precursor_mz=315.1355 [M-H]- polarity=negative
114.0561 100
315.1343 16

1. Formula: C17H20N2O4
2. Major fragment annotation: 114.0561 C5H8NO2-
3. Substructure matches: carboxylic acid; amide; lactam; benzene ring; pyrrolidine
4. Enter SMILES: O=C(O)C1CCCN1C(=O)Cc1ccc(N2CCCC2=O)cc1
5. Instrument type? Bruker timsTOF Pro 2
6. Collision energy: 20 eV
7. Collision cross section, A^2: 187.7
